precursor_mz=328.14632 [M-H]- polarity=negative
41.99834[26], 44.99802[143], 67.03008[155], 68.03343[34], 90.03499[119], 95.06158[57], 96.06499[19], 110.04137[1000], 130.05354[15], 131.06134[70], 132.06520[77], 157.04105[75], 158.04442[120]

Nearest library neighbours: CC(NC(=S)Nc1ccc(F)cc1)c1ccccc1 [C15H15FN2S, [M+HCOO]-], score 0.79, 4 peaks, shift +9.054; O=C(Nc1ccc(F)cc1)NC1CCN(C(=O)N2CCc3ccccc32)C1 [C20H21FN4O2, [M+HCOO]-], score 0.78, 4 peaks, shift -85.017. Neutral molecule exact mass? 329.1540. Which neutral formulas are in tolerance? C8H18F3N9O2 (+0.1 ppm), C18H20FN3O2 (-1.1 ppm), C21H19N3O (+2.4 ppm); 21 CHNOPSFCl formulas within 5 ppm. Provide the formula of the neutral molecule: C18H20FN3O2. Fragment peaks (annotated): 157.04105 C9H5N2O-, 131.06134 C8H7N2-, 110.04137 C6H5FN-, 90.03499 C6H4N-, 67.03008 C3H3N2-. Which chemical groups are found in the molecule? methoxy, aniline nitrogen, urea, benzene ring, pyrrolidine, aryl fluoride. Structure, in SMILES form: COc1ccccc1N1CCC(NC(=O)Nc2cccc(F)c2)C1. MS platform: Orbitrap ID-X. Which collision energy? 60% (normalized).
